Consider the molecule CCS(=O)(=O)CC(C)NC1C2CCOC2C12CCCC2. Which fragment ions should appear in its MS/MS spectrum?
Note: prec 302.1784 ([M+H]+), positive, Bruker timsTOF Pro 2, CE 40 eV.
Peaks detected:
low: 95.050 [C6H7O+],109.102 [C8H13+],131.086 [C10H11+] | mid: 67.055 [C5H7+],77.039 [C6H5+],93.070 [C7H9+],95.086 [C7H11+],107.086 [C8H11+],109.065 [C7H9O+],121.101 [C9H13+],123.081 [C8H11O+],133.102 [C10H13+],151.112 [C10H15O+] | high: 79.055 [C6H7+],81.070 [C6H9+],83.050 [C5H7O+],91.055 [C7H7+],105.070 [C8H9+]
